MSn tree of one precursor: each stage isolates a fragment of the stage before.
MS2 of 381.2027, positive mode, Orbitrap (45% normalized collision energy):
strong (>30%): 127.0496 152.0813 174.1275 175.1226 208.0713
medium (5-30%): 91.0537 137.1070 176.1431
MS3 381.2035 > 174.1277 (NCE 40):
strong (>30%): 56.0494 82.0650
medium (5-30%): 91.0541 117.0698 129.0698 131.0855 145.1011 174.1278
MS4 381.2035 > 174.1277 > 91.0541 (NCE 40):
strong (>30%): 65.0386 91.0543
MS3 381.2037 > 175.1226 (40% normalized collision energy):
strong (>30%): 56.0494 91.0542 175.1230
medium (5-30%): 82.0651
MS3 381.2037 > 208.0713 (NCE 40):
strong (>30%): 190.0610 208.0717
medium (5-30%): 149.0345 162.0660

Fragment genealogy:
C20H25N6O2+ -(C8H9N5O2)-> C12H16N+ -(C5H9N)-> C7H7+
C20H25N6O2+ -(C13H17)-> C7H8N6O2+
Question: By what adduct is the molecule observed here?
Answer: [M+H]+
Question: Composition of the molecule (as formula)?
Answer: C20H24N6O2
Question: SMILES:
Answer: n1nc(C(=O)N2CCC(Cc3ccccc3)CC2)c(C)n1Cc1nnc(C)o1
